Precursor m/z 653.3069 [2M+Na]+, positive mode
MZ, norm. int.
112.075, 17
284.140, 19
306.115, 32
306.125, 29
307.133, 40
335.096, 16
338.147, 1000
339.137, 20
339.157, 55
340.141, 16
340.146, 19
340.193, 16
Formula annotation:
C17H21N3O3
Which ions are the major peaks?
338.147 C17H21N3NaO3+
Please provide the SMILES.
CCCn1cc(C(=O)NC2CN(C(=O)OC)C2)c2ccccc21
Instrument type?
Bruker timsTOF Pro 2
Energy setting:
60 eV
CCS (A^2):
247.1
